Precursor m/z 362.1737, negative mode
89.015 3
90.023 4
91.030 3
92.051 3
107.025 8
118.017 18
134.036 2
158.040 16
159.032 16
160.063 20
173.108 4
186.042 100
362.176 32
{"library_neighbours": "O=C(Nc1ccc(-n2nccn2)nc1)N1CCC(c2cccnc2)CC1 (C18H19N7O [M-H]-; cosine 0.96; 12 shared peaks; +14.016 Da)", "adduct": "[M-H]-", "formula": "C19H21N7O", "groups": "urea; pyridine; piperidine", "smiles": "Cc1ccc(C2CCN(C(=O)Nc3ccc(-n4nccn4)nc3)CC2)cn1", "instrument": "Bruker timsTOF Pro 2", "collision_energy": "40 eV", "ccs": "200.4"}
